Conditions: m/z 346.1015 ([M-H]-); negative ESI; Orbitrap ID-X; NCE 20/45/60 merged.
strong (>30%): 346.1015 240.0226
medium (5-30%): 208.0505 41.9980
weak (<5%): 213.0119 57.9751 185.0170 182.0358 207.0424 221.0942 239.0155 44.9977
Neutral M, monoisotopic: 347.1092. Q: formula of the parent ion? C20H16N3OS-. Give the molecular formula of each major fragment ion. 240.0226 C12H6N3OS-, 41.9980 CNO-. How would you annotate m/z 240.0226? C12H6N3OS-. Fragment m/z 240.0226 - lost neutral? C8H10. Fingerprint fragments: 41.9980 = cyanate. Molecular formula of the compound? C20H17N3OS. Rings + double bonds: 14. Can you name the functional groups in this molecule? amide, benzene ring, imidazole, thiazole. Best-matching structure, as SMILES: Cc1ccc(C(=O)Nc2cccc(-c3cn4ccsc4n3)c2)cc1C.
